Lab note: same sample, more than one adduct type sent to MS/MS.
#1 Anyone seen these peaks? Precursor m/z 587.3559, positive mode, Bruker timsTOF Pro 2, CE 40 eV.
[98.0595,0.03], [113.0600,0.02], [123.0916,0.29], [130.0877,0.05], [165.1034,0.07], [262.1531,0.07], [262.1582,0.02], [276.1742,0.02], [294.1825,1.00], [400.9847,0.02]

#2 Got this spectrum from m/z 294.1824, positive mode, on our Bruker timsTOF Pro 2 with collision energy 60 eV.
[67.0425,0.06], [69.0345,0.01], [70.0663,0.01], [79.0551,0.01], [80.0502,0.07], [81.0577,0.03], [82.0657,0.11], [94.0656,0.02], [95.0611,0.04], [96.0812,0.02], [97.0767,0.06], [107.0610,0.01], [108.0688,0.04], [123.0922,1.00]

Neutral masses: 293.1743 from 587.3559 as [2M+H]+, 293.1751 from 294.1824 as [M+H]+.
Formula	C15H23N3O3
Fragments	from the [M+H]+ precursor, 123.0922 C7H11N2+, 97.0767 C5H9N2+, 82.0657 C5H8N+, 80.0502 C5H6N+, 67.0425 C4H5N+
Smiles	Cc1[nH]nc(C)c1C(C)CC(=O)NCC1(C(=O)OC)CC1
Name	methyl 1-{[3-(3,5-dimethyl-1H-pyrazol-4-yl)butanamido]methyl}cyclopropane-1-carboxylate
